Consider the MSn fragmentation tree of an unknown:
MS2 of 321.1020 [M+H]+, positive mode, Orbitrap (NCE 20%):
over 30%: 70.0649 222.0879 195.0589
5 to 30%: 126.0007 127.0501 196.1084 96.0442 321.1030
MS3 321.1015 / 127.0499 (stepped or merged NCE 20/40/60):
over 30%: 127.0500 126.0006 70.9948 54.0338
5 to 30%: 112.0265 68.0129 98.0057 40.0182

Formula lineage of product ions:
C14H17N4O3S+, minus C9H10N2OS gives C5H7N2O2+
{"formula": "C14H16N4O3S", "smiles": "COc1nccnc1OC1CCN(C(=O)Nc2cccs2)C1"}
